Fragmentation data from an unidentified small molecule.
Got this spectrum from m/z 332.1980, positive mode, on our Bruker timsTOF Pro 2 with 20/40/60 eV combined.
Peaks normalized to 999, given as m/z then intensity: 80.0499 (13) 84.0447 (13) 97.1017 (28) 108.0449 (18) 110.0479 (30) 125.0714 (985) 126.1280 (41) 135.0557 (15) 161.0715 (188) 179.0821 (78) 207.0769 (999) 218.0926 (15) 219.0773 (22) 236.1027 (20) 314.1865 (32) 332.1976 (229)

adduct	[M+H]+
neutral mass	331.1896
precursor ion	C18H26N3O3+
fragments	314.1865 C18H24N3O2+; 207.0769 C10H11N2O3+; 179.0821 C9H11N2O2+; 161.0715 C9H9N2O+; 126.1280 C8H16N+; 125.0714 C6H9N2O+; 110.0479 C5H6N2O+
neutral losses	H2O (water) to 314.1865
formula	C18H25N3O3
groups	amide, lactam, methoxy, pyridine
smiles	COc1ccncc1NC(=O)C1CC(=O)N(C2CCC(C)CC2)C1
